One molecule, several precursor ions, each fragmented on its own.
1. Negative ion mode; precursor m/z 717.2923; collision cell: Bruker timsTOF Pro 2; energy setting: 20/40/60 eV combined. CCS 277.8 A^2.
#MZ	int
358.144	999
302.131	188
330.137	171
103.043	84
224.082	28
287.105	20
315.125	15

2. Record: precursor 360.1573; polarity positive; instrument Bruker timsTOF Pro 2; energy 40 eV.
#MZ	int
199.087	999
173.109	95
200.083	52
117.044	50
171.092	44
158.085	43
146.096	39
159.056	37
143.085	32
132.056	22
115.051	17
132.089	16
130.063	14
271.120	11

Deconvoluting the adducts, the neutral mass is 359.1498 from 717.2923 as [2M-H]-, 359.1500 from 360.1573 as [M+H]+.
- Write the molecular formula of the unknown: C19H17N7O
- Identify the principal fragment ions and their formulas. from the [2M-H]- precursor, 358.144 C19H16N7O-; 103.043 C7H5N-
- Substance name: 3,5-dimethyl-1-phenyl-N-[3-(1H-1,2,3,4-tetrazol-5-yl)phenyl]-1H-pyrazole-4-carboxamide
- Structure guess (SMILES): Cc1nn(-c2ccccc2)c(C)c1C(=O)Nc1cccc(-c2nnn[nH]2)c1
